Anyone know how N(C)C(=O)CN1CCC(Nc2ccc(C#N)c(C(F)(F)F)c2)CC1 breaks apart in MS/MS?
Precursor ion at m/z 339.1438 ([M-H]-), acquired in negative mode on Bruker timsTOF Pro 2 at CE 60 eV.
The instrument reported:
MAJOR, > 30 %: 185.0334 [C8H4F3N2-] | MODERATE, 5–30 %: 158.0224 [C7H3F3N-]; 170.0222 [C8H3F3N-]; 184.0391 [C9H5F3N-]; 211.0485 [C10H6F3N2-] | MINOR, ≤ 5 %: 115.0292 [C7H3N2-]; 145.0202 [C8H2FN2-]; 151.0294
